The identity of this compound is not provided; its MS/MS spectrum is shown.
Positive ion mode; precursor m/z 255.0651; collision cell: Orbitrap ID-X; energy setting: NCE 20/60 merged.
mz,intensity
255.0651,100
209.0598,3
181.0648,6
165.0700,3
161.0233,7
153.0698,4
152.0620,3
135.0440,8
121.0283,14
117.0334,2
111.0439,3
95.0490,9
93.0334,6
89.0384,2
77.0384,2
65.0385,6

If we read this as [M+H]+, the neutral should be 255.0651 - 1.0073 = 254.0578 Da.
16 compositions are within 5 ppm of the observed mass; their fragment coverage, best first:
C15H10O4 -0.3 ppm, 100%
C6H12FN4O4P -0.8 ppm, 100%
C9H11N4O3P +3.7 ppm, 96%
C12H11FO5 -4.8 ppm, 76%
C10H11ClN4O2 +3.0 ppm, 75%
Candidate C15H10O4 preferred (-0.3 ppm, RDBE 11); candidates such as C6H12FN4O4P achieve the same coverage only with more heteroatom kinds.
Top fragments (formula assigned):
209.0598 C14H9O2+, loss of CH2O2
111.0439 C6H7O2+, loss of C9H4O2
95.0490 C6H7O+, loss of C9H4O3
93.0334 C6H5O+, loss of C9H6O3
65.0385 C5H5+, loss of C10H6O4
These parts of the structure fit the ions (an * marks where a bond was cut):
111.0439 *c1ccc(O)c(O)c1
Any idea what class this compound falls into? Phenylpropanoids and polyketides / Flavonoids
Annotated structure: 3',4'-Dihydroxyflavone (C15H10O4), O=c1cc(-c2ccc(O)c(O)c2)oc2ccccc12
